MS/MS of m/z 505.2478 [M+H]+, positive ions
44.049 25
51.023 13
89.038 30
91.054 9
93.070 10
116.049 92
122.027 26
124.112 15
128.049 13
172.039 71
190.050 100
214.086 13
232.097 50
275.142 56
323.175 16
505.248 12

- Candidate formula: C25H36N4O5S
- Double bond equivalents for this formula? 10
- Putative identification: Velusetrag
- Compound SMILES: CC(C)n1c(=O)c(C(=O)NC2CC3CCC(C2)N3CC(O)CN(C)S(C)(=O)=O)cc2ccccc21
- MS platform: Orbitrap ID-X, MSn scans merged into one pseudo-MS2
- Energy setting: merged NCE 20/40/45/60
